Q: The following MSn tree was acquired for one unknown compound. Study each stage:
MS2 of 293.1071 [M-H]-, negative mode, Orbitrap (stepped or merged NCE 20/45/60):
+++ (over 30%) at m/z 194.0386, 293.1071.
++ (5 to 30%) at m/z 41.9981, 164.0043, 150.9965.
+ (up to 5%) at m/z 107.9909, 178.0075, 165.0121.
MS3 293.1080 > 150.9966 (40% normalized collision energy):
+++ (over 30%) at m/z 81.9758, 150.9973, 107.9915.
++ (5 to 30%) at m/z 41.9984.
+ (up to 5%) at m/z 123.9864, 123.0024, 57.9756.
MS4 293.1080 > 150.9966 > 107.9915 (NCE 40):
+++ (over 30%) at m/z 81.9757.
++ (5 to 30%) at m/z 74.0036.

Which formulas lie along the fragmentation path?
C13H17N4O2S- -(C7H14N2O)-> C6H3N2OS- -(CHNO)-> C5H2NS-
FORMULA	C13H18N4O2S
SMILES	CCCC(N)C(=O)N(C)Cc1nc(=O)c2sccc2[nH]1
NAME	2-amino-N-methyl-N-({4-oxo-3H,4H-thieno[3,2-d]pyrimidin-2-yl}methyl)pentanamide
